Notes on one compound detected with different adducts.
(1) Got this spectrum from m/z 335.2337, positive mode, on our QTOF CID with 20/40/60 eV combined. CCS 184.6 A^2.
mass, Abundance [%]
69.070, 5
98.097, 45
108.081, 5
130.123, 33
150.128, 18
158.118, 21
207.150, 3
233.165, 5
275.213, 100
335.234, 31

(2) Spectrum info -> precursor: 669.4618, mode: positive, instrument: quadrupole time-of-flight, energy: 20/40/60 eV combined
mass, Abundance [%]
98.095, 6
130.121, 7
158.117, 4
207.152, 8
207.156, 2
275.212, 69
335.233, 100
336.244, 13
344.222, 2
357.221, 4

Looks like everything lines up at 334.2264 from 335.2337 as [M+H]+; 334.2273 from 669.4618 as [2M+H]+ neutral.
Neutral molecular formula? C19H30N2O3. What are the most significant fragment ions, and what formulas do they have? from the [2M+H]+ precursor, 335.233 C19H31N2O3+; 275.212 C17H27N2O+; 158.117 C8H16NO2+; 130.121 C7H16NO+; 98.095 C6H12N+. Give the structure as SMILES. COC(=O)C(NCC(=O)Nc1c(C)cccc1C(C)C)C(C)(C)C.
